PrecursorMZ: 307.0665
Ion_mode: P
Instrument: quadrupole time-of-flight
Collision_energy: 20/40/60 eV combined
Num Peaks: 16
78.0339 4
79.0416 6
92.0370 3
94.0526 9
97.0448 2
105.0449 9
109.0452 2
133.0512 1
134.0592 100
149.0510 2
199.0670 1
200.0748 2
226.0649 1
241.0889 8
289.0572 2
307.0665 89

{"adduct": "[M+H]+", "formula": "C13H11FN4O2S", "groups": "sulfonamide; benzene ring; pyridine; aryl fluoride", "smiles": "Cc1cc(F)cc(S(=O)(=O)Nc2nc3ccccn3n2)c1"}
